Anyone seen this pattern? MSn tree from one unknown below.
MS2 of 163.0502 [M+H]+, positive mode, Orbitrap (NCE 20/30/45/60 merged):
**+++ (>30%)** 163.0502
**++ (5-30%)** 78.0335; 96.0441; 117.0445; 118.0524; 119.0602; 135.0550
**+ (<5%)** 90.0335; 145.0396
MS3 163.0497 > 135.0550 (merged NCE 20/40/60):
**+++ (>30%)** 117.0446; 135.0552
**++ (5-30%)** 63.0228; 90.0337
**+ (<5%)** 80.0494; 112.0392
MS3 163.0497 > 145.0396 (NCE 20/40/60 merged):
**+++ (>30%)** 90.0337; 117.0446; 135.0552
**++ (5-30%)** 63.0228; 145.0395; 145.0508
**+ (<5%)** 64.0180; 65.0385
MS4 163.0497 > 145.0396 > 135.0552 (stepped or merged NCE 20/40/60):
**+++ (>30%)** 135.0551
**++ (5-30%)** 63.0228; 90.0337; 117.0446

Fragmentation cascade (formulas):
C8H7N2O2+ -(CO)-> C7H7N2O+
C8H7N2O2+ -(H2O)-> C8H5N2O+
Chemical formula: C8H6N2O2. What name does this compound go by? Imidazo[1,2-a]pyridine-7-carboxylic acid. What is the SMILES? c1cn2ccc(C(=O)O)cc2n1.
